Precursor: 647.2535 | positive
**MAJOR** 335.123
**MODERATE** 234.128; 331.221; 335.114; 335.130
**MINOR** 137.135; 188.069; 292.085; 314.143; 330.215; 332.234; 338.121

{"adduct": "[2M+Na]+", "formula": "C15H16N6O2", "smiles": "COc1ccc(-n2nnc(C(=O)Nc3cnn(C)c3)c2C)cc1", "instrument": "Bruker timsTOF Pro 2", "collision_energy": "20/40/60 eV combined", "ccs": "273.4"}
